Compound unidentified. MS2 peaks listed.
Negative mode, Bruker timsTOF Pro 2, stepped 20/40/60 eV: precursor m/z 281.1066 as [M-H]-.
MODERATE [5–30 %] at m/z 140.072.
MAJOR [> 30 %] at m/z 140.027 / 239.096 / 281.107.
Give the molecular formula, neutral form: C14H19ClN2O2
What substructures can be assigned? amide; benzene ring; aryl chloride
Please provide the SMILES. N(C(=O)C(NC(C)=O)C(C)C)c1ccc(C)c(Cl)c1
Record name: N-(3-chloro-4-methylphenyl)-2-acetamido-3-methylbutanamide
